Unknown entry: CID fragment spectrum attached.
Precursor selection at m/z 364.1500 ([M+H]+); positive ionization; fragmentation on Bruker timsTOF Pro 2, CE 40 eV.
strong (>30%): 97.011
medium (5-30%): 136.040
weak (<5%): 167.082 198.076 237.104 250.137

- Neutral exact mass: 363.1417
- formula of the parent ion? C18H23FN3O2S+
- What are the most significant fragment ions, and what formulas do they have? 198.076 C10H13FNS+; 136.040 C7H6NO2+
- Ion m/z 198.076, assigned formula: C10H13FNS+
- Neutral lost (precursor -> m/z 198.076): C8H10N2O2
- So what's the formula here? C18H22FN3O2S
- Determine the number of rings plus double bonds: 9
- Notes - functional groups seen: amide, tertiary amine, pyridine, pyrrolidine, thiophene
- Give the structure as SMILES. Cc1ccc(C(=O)N(C)CC2CC(F)CN2Cc2cccs2)c(=O)[nH]1
